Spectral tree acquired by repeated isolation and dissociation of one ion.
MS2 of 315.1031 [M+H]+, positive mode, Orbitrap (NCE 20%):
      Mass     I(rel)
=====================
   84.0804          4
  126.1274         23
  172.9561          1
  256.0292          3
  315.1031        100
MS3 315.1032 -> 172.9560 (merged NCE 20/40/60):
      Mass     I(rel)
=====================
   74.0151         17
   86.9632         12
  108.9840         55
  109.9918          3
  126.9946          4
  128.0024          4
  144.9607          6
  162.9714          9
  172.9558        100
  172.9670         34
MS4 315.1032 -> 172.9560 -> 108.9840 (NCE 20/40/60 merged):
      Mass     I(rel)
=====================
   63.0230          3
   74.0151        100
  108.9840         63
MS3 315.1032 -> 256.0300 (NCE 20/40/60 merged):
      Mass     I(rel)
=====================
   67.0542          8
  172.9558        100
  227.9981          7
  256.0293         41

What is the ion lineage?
C15H21Cl2N2O+ -(C8H18N2)-> C7H3Cl2O+ -(CHClO)-> C6H2Cl+
C15H21Cl2N2O+ -(C3H9N)-> C12H12Cl2NO+
Formula	C15H20Cl2N2O
Smiles	CC(C)N1CCC(NC(=O)c2c(Cl)cccc2Cl)CC1
